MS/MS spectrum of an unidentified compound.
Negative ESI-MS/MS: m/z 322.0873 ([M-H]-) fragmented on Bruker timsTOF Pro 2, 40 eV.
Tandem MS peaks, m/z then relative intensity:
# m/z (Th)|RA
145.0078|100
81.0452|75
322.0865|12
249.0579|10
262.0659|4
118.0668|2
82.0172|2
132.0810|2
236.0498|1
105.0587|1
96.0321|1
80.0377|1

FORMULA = C14H17N3O4S
NAME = 4-[4-(1-methyl-1H-imidazole-4-sulfonamido)phenyl]butanoic acid
SMILES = Cn1cnc(S(=O)(=O)Nc2ccc(CCCC(=O)O)cc2)c1
